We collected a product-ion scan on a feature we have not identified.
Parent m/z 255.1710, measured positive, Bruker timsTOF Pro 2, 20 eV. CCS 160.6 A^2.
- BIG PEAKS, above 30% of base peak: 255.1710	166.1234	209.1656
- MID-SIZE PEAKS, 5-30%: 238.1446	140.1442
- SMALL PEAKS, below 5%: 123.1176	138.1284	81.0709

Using [M+H]+, the arithmetic 255.1710 - 1.0073 gives 254.1637 Da for M.
8 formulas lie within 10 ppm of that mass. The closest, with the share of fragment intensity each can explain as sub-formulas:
C13H22N2O3 +2.7 ppm, 100%
C7H23N6O2P +6.7 ppm, 90%
C11H19FN6 -7.1 ppm, 45%
Alternative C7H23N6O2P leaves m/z 140.1442 unexplained; C13H22N2O3 annotates it as C9H18N+.
Fragment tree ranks C13H22N2O3 first (+2.7 ppm, RDBE 4).
Fragment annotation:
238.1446 C13H20NO3+, loss of ammonia (H3N)
209.1656 C12H21N2O+, loss of formic acid (or H2O + CO) (CH2O2)
166.1234 C10H16NO+, loss of C3H7NO2
140.1442 C9H18N+, loss of C4H5NO3
123.1176 C9H15+, loss of C4H8N2O3
Structural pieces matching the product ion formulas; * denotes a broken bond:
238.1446 *C(CC(=O)N1CC2(CCCC2)CC1C)C(=O)O
209.1656 *C(N)CC(=O)N1CC2(CCCC2)CC1C
166.1234 *C(=O)N1CC2(CCCC2)CC1C
140.1442 *N1CC2(CCCC2)CC1C
Record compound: (2S)-2-amino-4-{3-methyl-2-azaspiro[4.4]nonan-2-yl}-4-oxobutanoic acid [C13H22N2O3] CC1CC2(CCCC2)CN1C(=O)CC(N)C(=O)O
